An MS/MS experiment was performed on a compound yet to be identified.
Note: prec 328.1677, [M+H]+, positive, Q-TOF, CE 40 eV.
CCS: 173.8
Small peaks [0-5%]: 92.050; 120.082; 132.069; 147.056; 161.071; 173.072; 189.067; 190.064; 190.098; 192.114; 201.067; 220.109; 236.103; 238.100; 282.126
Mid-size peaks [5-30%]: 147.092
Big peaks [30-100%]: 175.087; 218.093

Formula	C15H22FN3O4
Groups	ester, carbamate, piperidine, imidazole
Smiles	CCOC(=O)c1[nH]c(C2CCN(C(=O)OCCF)CC2)nc1C
